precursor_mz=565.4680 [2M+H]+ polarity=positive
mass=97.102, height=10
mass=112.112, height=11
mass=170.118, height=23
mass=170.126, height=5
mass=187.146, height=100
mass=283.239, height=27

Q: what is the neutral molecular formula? C16H30N2O2. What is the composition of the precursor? C32H61N4O4+. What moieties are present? amide, primary amine, piperidine. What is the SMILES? CC(N)C1CCCN(C(=O)COC2CCCCC2C)C1. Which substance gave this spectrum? 1-[3-(1-aminoethyl)piperidin-1-yl]-2-[(2-methylcyclohexyl)oxy]ethan-1-one. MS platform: Bruker timsTOF Pro 2. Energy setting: 60 eV. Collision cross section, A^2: 247.8.
